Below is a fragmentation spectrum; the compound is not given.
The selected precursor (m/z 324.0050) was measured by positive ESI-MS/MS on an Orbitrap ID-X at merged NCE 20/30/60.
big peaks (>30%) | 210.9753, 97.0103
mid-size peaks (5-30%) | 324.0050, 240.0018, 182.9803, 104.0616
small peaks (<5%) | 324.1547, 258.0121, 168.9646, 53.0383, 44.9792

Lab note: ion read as [M+H]+, so M = 324.0050 - 1.0073 = 322.9977 Da.
The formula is C14H14BrNOS (-0.7 ppm, RDBE 8).
Here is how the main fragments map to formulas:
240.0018 C10H11BrNO+, loss of C4H4S
210.9753 C9H8BrO+, loss of C5H7NS
182.9803 C8H8Br+, loss of C6H7NOS
104.0616 C8H8+, loss of C6H7BrNOS
97.0103 C5H5S+, loss of C9H10BrNO
Bond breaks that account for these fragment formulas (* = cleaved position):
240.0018 *CNC(=O)CCc1ccccc1Br
210.9753 *C(=O)CCc1ccccc1Br
182.9803 *CCc1ccccc1Br
104.0616 *CCc1ccccc1*
Correct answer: C(=O)(CCc1ccccc1Br)NCc1ccsc1 with formula C14H14BrNOS
